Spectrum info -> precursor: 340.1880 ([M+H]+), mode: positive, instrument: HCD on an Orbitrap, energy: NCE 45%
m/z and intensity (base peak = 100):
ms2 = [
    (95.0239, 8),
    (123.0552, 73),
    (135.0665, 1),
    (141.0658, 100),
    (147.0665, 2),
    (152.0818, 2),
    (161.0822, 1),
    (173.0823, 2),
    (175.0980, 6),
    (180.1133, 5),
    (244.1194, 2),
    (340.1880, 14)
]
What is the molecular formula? C17H21N7O. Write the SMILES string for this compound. CCn1ccc(C(=O)N2CCCN(c3nnc4ccccn34)CC2)n1.
